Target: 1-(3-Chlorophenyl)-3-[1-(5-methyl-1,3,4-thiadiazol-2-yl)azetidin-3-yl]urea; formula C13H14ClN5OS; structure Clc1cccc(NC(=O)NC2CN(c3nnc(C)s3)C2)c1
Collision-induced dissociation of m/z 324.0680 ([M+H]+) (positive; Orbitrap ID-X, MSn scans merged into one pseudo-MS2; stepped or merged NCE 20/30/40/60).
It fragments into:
69.045|0.11; 71.990|0.08; 99.001|0.29; 128.028|0.21; 154.043|0.13; 171.070|0.24; 197.049|1.00; 324.068|0.33
